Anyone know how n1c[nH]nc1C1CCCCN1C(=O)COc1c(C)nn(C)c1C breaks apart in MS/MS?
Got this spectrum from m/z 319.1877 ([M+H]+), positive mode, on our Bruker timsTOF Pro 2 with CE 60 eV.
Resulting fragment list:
70.041 7
80.050 6
82.041 7
82.066 8
83.049 20
84.082 100
96.056 81
97.077 5
98.061 16
108.056 14
109.076 9
110.035 6
120.057 10
122.071 7
123.067 67
127.088 5
134.072 13
136.088 16
139.087 8
151.099 64
